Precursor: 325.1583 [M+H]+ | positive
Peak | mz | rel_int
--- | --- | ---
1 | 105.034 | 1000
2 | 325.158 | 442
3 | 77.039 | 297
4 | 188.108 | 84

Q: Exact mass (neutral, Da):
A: 324.1508
Q: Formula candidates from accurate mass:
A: C16H24N2O3S (+0.8 ppm), C16H22ClFN4 (-2.1 ppm), C21H21FO2 (-4.7 ppm); 39 CHNOPSFCl formulas within 10 ppm
Q: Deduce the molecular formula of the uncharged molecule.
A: C16H24N2O3S
Q: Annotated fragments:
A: 188.108 C12H14NO+; 105.034 C7H5O+; 77.039 C6H5+
Q: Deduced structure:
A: CCCCS(=O)(=O)NC1CCCN(C(=O)c2ccccc2)C1
Q: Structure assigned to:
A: N-(1-benzoylpiperidin-3-yl)butane-1-sulfonamide
Q: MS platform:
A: Bruker timsTOF Pro 2
Q: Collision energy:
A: stepped 20/40/60 eV
Q: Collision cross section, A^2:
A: 175.5
